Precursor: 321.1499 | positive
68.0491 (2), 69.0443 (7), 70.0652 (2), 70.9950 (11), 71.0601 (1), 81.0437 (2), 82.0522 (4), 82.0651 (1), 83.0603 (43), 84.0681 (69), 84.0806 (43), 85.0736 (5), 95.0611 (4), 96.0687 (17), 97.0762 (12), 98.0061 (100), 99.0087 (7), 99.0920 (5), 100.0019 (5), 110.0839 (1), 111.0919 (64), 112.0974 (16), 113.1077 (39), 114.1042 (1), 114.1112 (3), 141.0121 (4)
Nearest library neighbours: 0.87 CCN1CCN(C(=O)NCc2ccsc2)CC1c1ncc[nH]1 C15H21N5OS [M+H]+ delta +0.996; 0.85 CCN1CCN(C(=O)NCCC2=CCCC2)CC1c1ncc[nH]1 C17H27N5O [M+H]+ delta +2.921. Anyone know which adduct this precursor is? [M+H]+. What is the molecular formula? C14H20N6OS. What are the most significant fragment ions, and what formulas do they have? 111.0919 C6H11N2+, 98.0061 C4H4NS+, 84.0681 C4H8N2+. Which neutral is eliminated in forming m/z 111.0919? C8H10N4OS. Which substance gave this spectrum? 4-ethyl-3-(1H-imidazol-2-yl)-N-[(1,3-thiazol-4-yl)methyl]piperazine-1-carboxamide. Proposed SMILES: CCN1CCN(C(=O)NCc2cscn2)CC1c1ncc[nH]1. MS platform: Bruker timsTOF Pro 2. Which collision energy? 60 eV. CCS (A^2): 172.3.
